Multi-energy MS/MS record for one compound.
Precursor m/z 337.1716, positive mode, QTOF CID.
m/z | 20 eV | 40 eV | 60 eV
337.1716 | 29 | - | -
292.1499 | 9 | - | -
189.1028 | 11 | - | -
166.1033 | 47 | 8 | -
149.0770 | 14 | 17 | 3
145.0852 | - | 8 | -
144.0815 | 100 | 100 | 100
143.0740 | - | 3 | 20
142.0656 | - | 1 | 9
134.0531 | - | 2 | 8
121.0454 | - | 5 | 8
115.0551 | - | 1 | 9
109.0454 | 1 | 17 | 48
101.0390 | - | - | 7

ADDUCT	[M+H]+
FORMULA	C21H21FN2O
SMILES	c1[nH]c2cc(C)ccc2c1CC(=O)NCC1(c2cccc(F)c2)CC1
NAME	N-{[1-(3-fluorophenyl)cyclopropyl]methyl}-2-(6-methyl-1H-indol-3-yl)acetamide
